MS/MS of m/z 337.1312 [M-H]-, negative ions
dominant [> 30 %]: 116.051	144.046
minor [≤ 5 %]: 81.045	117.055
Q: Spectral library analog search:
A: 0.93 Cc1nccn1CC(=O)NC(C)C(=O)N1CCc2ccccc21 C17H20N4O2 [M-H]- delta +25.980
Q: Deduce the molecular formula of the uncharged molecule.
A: C18H18N4O3
Q: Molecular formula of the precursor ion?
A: C18H17N4O3-
Q: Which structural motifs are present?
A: amide, benzene ring, pyridine, pyrazole
Q: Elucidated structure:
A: c1c(O)nc2ccccc2c1C(=O)NC1CCOC1c1ccnn1C
Q: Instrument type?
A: Bruker timsTOF Pro 2
Q: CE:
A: 60 eV
Q: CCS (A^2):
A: 181.2
